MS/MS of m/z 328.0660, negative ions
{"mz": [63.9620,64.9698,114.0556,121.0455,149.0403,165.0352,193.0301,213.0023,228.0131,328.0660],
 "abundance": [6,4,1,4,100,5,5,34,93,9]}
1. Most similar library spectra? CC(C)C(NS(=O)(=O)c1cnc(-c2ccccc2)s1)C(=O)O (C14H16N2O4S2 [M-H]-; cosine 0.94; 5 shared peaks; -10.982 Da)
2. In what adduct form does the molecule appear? [M-H]-
3. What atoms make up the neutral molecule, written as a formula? C14H16FNO5S
4. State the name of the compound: (2R)-2-(5-fluoro-3-methyl-1-benzofuran-2-sulfonamido)-3-methylbutanoic acid
5. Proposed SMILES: Cc1c(S(=O)(=O)NC(C(=O)O)C(C)C)oc2ccc(F)cc12
6. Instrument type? Orbitrap ID-X
7. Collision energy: 30% (normalized)
